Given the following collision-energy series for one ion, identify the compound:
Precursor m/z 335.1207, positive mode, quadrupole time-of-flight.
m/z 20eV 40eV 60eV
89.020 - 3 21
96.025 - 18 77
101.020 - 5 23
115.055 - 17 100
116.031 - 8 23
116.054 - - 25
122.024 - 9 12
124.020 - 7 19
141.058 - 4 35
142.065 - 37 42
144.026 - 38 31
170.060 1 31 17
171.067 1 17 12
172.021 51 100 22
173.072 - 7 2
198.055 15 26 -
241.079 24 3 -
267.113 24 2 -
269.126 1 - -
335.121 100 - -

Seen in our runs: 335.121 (C17H17F2N2O3+) tops the low-energy scan, 115.055 (C9H7+) tops the high-energy scan.
adduct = [M+H]+
fragments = 267.113 C16H15N2O2+, 241.079 C11H11F2N2O2+, 172.021 C7H4F2NO2+, 171.067 C11H9NO+, 170.060 C11H8NO+, 144.026 C6H4F2NO+, 142.065 C10H8N+, 122.024 C6H4NO2+
formula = C17H16F2N2O3
smiles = n1ccc(C(=O)N2CCC(Oc3ccccc3)C2)cc1OC(F)F
